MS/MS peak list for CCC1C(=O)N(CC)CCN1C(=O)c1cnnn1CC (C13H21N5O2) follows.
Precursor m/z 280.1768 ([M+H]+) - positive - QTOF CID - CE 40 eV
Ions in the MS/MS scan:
peak_mz  int  assignment
82.067  79  C5H8N+
96.082  41  C6H10N+
99.093  81  C5H11N2+
106.066  23  C7H8N+
108.081  27  C7H10N+
110.097  25  C7H12N+
115.087  42  C5H11N2O+
127.124  49  C7H15N2+
139.087  25  C7H11N2O+
139.124  49  C8H15N2+
140.108  36  C8H14NO+
151.087  54  C8H11N2O+
155.119  100  C8H15N2O+
167.094  64  C7H11N4O+
168.150  39
179.118  23
